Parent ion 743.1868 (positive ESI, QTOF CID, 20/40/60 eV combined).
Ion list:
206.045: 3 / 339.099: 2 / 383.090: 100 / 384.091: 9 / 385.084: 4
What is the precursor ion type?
[2M+Na]+
So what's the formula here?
C17H17ClN4O3
Substructures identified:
carboxylic acid, amide, benzene ring, pyrrolidine, pyrimidine, aryl chloride
Give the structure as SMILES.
O=C(NC(C(=O)O)c1ccccc1)c1nc(N2CCCC2)ncc1Cl
